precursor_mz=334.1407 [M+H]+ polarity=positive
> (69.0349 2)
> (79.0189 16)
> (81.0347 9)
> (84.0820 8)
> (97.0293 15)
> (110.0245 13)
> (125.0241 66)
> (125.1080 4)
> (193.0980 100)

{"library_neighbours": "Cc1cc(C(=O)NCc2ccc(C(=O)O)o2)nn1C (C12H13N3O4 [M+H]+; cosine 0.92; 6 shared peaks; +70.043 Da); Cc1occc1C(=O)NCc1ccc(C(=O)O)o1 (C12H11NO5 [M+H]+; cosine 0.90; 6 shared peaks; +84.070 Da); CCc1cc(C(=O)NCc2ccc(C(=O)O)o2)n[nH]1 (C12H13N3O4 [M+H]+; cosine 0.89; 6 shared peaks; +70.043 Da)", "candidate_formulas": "C9H16F5N7O (-0.7 ppm), C16H19N3O5 (+2.9 ppm), C14H24FN3OS2 (-3.2 ppm); 52 CHNOPSFCl formulas within 10 ppm", "formula": "C16H19N3O5", "fragments": "193.0980 C10H13N2O2+; 125.1080 C7H13N2+; 125.0241 C6H5O3+; 110.0245 C5H4NO2+; 97.0293 C5H5O2+; 81.0347 C5H5O+; 79.0189 C5H3O+", "rdbe": "9", "smiles": "c1(C(=O)O)ccc(CNC(=O)c2c(C)nc(C(C)(C)C)[nH]c2=O)o1", "instrument": "Bruker timsTOF Pro 2", "collision_energy": "40 eV", "ccs": "177.9"}
